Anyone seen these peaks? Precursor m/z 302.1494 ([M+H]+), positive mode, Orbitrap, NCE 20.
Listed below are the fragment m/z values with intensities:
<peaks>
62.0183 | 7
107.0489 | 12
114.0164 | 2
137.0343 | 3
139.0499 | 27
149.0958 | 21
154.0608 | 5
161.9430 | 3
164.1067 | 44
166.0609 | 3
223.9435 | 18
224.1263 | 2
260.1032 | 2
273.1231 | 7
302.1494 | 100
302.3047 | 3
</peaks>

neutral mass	301.1426
precursor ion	C16H20N3O3+
fragments	164.1067 C10H14NO+, 154.0608 C6H8N3O2+, 149.0958 C10H13O+, 139.0499 C6H7N2O2+, 107.0489 C7H7O+
diagnostic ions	107.0489 = hydroxybenzyl
formula	C16H19N3O3
rdbe	9
groups	amide, methoxy, benzene ring, pyrimidine
smiles	CCCOc1ccc(CNC(=O)c2cnc(OC)nc2)cc1
name	2-METHOXY-N-[(4-PROPOXYPHENYL)METHYL]PYRIMIDINE-5-CARBOXAMIDE
